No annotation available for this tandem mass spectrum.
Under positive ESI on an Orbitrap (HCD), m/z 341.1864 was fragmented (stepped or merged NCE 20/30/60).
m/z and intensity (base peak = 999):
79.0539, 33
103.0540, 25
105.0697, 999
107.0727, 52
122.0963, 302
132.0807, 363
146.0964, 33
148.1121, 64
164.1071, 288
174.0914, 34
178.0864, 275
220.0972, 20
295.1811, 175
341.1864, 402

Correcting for [M+H]+, the parent compound comes out at 341.1864 - 1.0073 = 340.1791 Da.
Of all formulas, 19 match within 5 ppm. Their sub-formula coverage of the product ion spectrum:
C13H24N8OS -0.7 ppm, 93%
C20H24N2O3 +1.3 ppm, 100%
C17H25FN2O4 -2.1 ppm, 100%
Parsimony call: C20H24N2O3 (+1.3 ppm, RDBE 10) beats C17H25FN2O4, which covers the fragments equally but needs more heteroatom kinds.
Product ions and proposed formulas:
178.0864 C10H12NO2+, loss of C10H13NO
164.1071 C10H14NO+, loss of C10H11NO2
132.0807 C9H10N+, loss of C11H15NO3
122.0963 C8H12N+, loss of C12H13NO3
105.0697 C8H9+, loss of C12H16N2O3
Fragment-to-structure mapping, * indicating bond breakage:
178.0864 *C(NCCc1ccccc1)C(=O)O
164.1071 *CC(=O)Nc1cc(C)ccc1C
132.0807 *C(*)NCCc1ccccc1
Structure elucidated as Cc1ccc(C)c(NC(=O)CC(NCCc2ccccc2)C(=O)O)c1; its formula is C20H24N2O3.
